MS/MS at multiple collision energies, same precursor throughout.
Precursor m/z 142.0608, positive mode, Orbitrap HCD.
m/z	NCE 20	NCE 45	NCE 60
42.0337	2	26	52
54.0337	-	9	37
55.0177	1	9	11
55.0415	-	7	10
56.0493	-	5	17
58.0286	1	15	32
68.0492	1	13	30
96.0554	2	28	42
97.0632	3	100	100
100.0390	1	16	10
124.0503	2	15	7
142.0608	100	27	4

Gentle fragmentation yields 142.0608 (C5H8N3O2+) as the main ion, while stronger fragmentation makes 97.0632 (C4H7N3+) the main ion.
Q: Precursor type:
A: [M+H]+
Q: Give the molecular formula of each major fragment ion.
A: 124.0503 C5H6N3O+, 97.0632 C4H7N3+, 96.0554 C4H6N3+
Q: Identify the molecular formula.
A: C5H7N3O2
Q: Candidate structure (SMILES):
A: Cn1nncc1CC(=O)O
Q: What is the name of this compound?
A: 2-(1-methyl-1H-1,2,3-triazol-5-yl)acetic acid
